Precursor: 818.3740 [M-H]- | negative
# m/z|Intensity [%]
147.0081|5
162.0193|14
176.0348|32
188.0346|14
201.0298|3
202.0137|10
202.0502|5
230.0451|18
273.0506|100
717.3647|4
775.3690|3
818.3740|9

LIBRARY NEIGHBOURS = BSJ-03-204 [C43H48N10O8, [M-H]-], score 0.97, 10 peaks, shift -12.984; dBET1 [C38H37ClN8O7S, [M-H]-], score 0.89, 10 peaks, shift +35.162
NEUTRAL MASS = 819.3816
FORMULA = C42H49N11O7
FRAGMENTS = 273.0506 C13H9N2O5-, 230.0451 C12H8NO4-, 188.0346 C10H6NO3-, 176.0348 C9H6NO3-, 162.0193 C8H4NO3-
SMILES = C1(=O)c2cccc(OCC(=O)NCCCCN3CCN(c4ccc(Nc5ncc6cc(C(=O)N(C)C)n(C7CCCC7)c6n5)nc4)CC3)c2C(=O)N1C1CCC(=O)NC1=O
NAME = BSJ-04-132
INSTRUMENT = Orbitrap ID-X
COLLISION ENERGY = stepped or merged NCE 20/30/60
